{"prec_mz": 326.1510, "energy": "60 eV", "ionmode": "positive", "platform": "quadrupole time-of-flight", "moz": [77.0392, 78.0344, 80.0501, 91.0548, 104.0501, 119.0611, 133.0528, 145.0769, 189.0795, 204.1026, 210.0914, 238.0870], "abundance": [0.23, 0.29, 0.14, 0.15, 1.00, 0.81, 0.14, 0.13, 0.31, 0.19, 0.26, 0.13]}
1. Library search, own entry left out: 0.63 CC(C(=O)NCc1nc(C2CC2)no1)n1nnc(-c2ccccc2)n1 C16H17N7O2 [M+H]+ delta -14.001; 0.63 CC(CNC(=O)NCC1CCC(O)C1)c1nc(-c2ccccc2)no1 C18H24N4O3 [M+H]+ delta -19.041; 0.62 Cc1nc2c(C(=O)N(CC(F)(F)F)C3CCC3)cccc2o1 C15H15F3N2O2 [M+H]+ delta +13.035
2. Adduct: [M+H]+
3. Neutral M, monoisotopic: 325.1426
4. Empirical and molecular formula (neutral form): C18H19N3O3
5. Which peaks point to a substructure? 91.0548 = benzyl/tropylium, 77.0392 = phenyl
6. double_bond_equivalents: 11
7. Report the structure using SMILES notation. COc1cc2c(cc1C)OC1(c3cccnc3)CC2NC(=O)N1C
